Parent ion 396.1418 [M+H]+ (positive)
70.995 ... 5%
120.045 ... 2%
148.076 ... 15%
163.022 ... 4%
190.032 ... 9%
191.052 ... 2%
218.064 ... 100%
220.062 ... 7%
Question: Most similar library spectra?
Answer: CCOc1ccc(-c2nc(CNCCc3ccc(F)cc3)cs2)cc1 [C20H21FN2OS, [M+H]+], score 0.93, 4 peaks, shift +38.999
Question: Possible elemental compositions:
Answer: C18H25N3O3S2 (+2.0 ppm), C13H23F2N7OS2 (-7.2 ppm), C17H24F3NO4S (-8.3 ppm), C15H18F5N5O2 (-9.0 ppm); 132 CHNOPSFCl formulas within 10 ppm
Question: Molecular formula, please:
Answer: C18H25N3O3S2
Question: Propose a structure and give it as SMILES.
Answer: CCOc1ccc(-c2nc(CN3CCC(NS(C)(=O)=O)CC3)cs2)cc1
Question: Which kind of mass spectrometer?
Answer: Bruker timsTOF Pro 2
Question: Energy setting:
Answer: 40 eV
Question: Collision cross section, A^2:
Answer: 202.9
